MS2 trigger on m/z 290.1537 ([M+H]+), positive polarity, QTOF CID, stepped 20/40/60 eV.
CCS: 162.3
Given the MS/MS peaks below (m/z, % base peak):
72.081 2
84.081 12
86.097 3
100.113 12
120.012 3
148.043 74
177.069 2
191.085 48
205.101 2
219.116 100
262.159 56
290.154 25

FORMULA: C12H23N3O3S
SMILES: CCC1C(=O)NCCCN1CCN1CCCS1(=O)=O
